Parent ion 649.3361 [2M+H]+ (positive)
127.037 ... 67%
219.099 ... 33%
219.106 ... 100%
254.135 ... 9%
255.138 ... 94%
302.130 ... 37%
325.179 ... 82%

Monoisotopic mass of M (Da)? 324.1649
What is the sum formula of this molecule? C17H22F2N2O2
Structure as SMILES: CCNC(=O)N1C2CCC1CC(O)(Cc1ccc(F)cc1F)C2
MS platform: Bruker timsTOF Pro 2
Which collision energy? 60 eV
CCS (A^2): 240.8
